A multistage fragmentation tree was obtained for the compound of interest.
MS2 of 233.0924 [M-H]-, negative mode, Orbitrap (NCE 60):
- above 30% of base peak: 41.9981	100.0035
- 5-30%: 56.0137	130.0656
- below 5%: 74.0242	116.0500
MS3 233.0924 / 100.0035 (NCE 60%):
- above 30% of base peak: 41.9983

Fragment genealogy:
C12H13N2O3-, minus C9H11N gives C3H2NO3-
1. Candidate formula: C12H14N2O3
2. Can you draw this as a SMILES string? O=C(O)CNC(=O)N1CCc2ccccc2C1
